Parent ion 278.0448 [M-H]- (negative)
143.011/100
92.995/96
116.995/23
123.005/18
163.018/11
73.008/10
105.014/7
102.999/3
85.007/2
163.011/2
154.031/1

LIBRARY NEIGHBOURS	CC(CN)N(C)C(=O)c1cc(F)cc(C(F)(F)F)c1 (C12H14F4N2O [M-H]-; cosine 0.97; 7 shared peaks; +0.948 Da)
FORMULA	C11H9F4NO3
PRECURSOR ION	C11H8F4NO3-
SMILES	O=C(O)C(C)NC(=O)c1cc(F)cc(C(F)(F)F)c1
INSTRUMENT	Bruker timsTOF Pro 2
COLLISION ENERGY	60 eV
CCS	169.3
